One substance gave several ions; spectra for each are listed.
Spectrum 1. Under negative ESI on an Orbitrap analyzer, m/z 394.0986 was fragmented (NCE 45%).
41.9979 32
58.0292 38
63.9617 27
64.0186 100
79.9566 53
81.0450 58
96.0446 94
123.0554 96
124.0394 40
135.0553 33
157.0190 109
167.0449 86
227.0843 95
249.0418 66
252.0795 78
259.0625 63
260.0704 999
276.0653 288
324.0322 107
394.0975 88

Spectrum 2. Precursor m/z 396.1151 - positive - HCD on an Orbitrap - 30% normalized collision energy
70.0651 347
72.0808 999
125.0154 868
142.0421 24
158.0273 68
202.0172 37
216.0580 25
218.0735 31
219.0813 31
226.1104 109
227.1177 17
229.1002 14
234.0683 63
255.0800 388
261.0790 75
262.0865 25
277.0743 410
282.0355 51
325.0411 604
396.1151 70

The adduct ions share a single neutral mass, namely 395.1059 from 394.0986 as [M-H]-, 395.1078 from 396.1151 as [M+H]+.
{"formula": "C18H22ClN3O3S", "fragments": "from the [M-H]- precursor, 259.0625 C14H12ClN2O-, 157.0190 C6H7NO2S-, 135.0553 C7H7N2O-, 79.9566 O3S-, 58.0292 C2H4NO-", "class": "Carboxylic acid derivatives", "smiles": "Cc1[nH]c(C(=O)NCc2ccccc2Cl)c(C)c1S(=O)(=O)N1CCCC1", "name": "N-[(2-CHLOROPHENYL)METHYL]-3,5-DIMETHYL-4-(PYRROLIDINE-1-SULFONYL)-1H-PYRROLE-2-CARBOXAMIDE"}
